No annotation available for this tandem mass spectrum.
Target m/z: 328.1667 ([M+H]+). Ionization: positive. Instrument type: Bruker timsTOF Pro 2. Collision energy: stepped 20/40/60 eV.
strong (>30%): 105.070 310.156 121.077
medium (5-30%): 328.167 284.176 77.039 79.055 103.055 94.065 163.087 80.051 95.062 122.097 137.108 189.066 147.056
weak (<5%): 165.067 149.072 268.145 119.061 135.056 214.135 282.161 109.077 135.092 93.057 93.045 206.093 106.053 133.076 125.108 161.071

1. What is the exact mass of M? 327.1583
2. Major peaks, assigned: 310.156 C18H20N3O2+, 284.176 C17H22N3O+, 121.077 C7H9N2+, 105.070 C8H9+, 77.039 C6H5+
3. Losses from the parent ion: H2O (water) to 310.156; CO2 (carbon dioxide) to 284.176
4. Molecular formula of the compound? C18H21N3O3
5. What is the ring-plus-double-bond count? 10
6. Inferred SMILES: n1(C)cc(C2C(C(=O)O)CCC(=O)N2CCc2ccccc2)cn1
